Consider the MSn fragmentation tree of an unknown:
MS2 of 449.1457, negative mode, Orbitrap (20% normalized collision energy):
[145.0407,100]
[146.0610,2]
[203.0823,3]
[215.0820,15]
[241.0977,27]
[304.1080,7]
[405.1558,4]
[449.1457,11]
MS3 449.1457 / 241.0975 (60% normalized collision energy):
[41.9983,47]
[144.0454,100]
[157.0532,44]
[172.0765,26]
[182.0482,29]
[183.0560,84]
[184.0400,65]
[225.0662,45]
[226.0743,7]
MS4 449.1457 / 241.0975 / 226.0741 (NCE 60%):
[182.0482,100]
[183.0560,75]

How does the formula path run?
C23H21N4O6-, minus C9H8N2O4 gives C14H13N2O2-, minus CH3 gives C13H10N2O2-
1. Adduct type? [M-H]-
2. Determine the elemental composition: C23H22N4O6
3. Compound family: Benzodiazines
4. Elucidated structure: CC1(C)C(=O)N2c3ccccc3C(O)(CC(C(=O)O)n3cnc4ccccc4c3=O)C2N1O
